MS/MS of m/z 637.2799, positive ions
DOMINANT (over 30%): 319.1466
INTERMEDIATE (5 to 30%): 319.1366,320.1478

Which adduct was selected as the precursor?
[2M+H]+
Which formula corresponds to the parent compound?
C20H18N2O2
Which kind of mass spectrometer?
Bruker timsTOF Pro 2
Which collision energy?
20 eV
Collision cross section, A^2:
239.4
